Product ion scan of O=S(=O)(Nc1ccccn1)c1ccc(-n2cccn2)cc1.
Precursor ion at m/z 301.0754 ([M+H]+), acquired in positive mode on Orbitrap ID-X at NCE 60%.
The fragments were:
peaks <- data.frame(mz = c(94.053, 143.060, 116.049, 67.042, 159.055, 134.060, 208.087, 142.053, 131.060, 235.098, 135.055, 89.039),
  int = c(999, 926, 546, 495, 494, 282, 243, 216, 137, 128, 113, 73),
  annotation = c("C5H6N2+", "C9H7N2+", NA, NA, NA, NA, NA, "C9H6N2+", NA, NA, NA, NA))
